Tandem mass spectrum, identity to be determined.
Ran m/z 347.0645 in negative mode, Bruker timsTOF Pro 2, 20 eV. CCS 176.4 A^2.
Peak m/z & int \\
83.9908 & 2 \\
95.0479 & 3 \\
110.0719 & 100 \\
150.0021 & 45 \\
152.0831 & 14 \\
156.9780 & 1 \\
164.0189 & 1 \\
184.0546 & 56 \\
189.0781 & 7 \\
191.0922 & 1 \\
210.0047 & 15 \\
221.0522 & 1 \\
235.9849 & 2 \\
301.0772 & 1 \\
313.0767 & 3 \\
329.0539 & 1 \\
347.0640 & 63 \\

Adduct [M-H]- -> M = 347.0645 + 1.0073 = 348.0718 Da
119 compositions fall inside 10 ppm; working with C15H16N4O2S2 (+0.9 ppm; RDBE 10).
Fragments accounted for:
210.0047 C9H8NOS2-, loss of C6H7N3O
184.0546 C7H10N3OS-, loss of C8H5NOS
152.0831 C7H10N3O-, loss of C8H5NOS2
150.0021 C7H4NOS-, loss of C8H11N3OS
110.0719 C5H8N3-, loss of C10H7NO2S2
Rough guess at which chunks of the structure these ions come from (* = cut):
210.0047 *CSCc1cc(-c2cccs2)on1
184.0546 *SCC(=O)Nc1cc(C)nn1C
152.0831 *CC(=O)Nc1cc(C)nn1C
150.0021 *c1cc(-c2cccs2)on1
ID: Cc1cc(NC(=O)CSCc2cc(-c3cccs3)on2)n(C)n1  FORMULA: C15H16N4O2S2
